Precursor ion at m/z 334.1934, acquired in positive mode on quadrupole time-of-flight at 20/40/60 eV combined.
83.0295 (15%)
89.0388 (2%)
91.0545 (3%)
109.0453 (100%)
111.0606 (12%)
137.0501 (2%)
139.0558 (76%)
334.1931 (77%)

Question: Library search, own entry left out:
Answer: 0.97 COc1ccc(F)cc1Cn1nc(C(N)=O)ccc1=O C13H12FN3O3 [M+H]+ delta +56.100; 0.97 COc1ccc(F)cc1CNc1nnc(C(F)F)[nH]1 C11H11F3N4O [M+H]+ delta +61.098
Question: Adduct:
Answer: [M+H]+
Question: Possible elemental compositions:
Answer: C10H26ClF2N7O (+1.7 ppm), C18H24FN3O2 (+2.6 ppm), C13H27N5O3S (+8.0 ppm); 28 CHNOPSFCl formulas within 10 ppm
Question: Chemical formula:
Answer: C18H24FN3O2
Question: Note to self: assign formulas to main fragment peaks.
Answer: 139.0558 C8H8FO+; 109.0453 C7H6F+; 83.0295 C5H4F+
Question: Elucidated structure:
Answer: COc1ccc(F)cc1CN1CCC(c2ccnn2CCO)CC1
